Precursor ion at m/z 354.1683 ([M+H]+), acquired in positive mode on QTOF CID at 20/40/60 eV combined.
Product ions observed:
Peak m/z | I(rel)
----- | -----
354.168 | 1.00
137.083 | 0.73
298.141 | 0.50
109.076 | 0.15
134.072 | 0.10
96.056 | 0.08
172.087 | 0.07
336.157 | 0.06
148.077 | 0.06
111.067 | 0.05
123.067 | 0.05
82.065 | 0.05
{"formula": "C17H19N7O2", "groups": "amide, tertiary amine, benzene ring", "smiles": "CCC(=O)Nc1cccc(-c2noc(C3Cn4cnnc4CN3C)n2)c1"}
